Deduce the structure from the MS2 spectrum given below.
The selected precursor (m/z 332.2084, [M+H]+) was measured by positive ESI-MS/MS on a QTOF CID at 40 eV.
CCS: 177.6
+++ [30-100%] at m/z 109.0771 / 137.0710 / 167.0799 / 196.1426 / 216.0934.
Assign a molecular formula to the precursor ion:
C17H26N5O2+
Calculated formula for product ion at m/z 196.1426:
C10H18N3O+
Elemental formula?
C17H25N5O2
Which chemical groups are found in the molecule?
amide, tertiary amine, pyrazole
Give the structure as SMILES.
Cc1c(-c2cc(CN3CCCC(CC(N)=O)CC3)on2)cnn1C
Identity:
2-(1-{[3-(1,5-dimethyl-1H-pyrazol-4-yl)-1,2-oxazol-5-yl]methyl}azepan-4-yl)acetamide
